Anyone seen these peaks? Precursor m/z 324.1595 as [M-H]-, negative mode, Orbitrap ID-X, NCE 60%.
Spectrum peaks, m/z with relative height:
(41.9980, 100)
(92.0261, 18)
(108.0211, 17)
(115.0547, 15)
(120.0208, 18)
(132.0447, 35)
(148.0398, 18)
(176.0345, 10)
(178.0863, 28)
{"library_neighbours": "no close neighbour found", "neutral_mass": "325.1678", "formula": "C20H23NO3", "precursor_ion": "C20H22NO3-", "fragments": "178.0863 C10H12NO2-; 132.0447 C8H6NO-; 41.9980 CNO-", "diagnostic_ions": "41.9980 = cyanate", "smiles": "CC(C)Oc1ccc(C(=O)NCC2(O)Cc3ccccc3C2)cc1"}
